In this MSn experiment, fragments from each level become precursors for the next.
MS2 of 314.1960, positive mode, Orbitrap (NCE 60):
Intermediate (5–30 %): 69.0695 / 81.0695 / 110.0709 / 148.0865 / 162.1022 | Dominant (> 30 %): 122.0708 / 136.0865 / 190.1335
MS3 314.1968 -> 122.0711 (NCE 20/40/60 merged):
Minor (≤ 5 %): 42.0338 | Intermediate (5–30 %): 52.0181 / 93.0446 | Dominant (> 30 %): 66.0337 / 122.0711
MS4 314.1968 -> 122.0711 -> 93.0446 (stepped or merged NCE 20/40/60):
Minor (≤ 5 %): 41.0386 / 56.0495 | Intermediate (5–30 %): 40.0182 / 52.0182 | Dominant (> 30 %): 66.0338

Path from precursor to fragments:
C17H24N5O+ -(C11H16N2O)-> C6H8N3+ -(CH3N)-> C5H5N2+
adduct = [M+H]+
formula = C17H23N5O
smiles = Cc1cc(N2CCC(COc3ncnc(C)c3C)CC2)ncn1
